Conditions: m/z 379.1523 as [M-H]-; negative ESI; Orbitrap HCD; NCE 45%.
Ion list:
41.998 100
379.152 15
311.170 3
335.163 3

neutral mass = 380.1597
candidate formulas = C19H20N6O3 (-0.3 ppm), C10H22FN10O3P (-0.6 ppm), C19H28N2O2S2 (+0.9 ppm), C14H20F4N6O2 (+3.1 ppm), C14H28F4N2OS2 (+4.4 ppm); 50 CHNOPSFCl formulas within 5 ppm
formula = C19H20N6O3
fragments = 41.998 CNO-
diagnostic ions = 41.998 = cyanate
smiles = O=C(c1cccc(-c2noc(=O)[nH]2)c1)N1CCC(c2nnc3n2CCC3)CC1
